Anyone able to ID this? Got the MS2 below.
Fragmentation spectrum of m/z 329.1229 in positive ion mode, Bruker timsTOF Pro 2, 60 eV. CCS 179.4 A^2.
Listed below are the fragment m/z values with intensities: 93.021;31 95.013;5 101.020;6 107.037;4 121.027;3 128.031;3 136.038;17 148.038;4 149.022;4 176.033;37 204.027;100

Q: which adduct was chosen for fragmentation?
[M+H]+
Neutral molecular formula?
C14H15F3N4O2
Putative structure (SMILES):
O=C(NCCCn1ccnc1)c1ccc(OCC(F)(F)F)nc1
